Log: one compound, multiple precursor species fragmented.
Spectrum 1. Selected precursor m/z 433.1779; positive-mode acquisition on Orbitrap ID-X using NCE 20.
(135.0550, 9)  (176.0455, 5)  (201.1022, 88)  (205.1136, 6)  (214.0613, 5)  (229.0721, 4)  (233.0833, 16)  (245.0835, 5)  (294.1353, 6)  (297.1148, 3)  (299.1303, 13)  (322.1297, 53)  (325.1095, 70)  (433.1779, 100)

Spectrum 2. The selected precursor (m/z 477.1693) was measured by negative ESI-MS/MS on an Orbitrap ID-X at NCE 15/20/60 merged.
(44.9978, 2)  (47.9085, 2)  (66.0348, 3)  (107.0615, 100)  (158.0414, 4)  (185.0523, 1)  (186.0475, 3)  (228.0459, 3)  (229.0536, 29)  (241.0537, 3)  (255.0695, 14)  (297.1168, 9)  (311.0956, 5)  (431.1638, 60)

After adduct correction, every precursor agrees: 432.1706 from 433.1779 as [M+H]+; 432.1711 from 477.1693 as [M+HCOO]-.
Q: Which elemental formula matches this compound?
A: C23H21FN6O2
Q: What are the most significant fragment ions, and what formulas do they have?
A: from the [M+H]+ precursor, 325.1095 C17H14FN4O2+; 322.1297 C17H16N5O2+; 299.1303 C16H16FN4O+; 201.1022 C12H13N2O+; 135.0550 C7H7N2O+
Q: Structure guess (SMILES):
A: O=C(Nc1cccc(C)n1)C1CCCN(c2ncnc3onc(-c4ccc(F)cc4)c23)C1
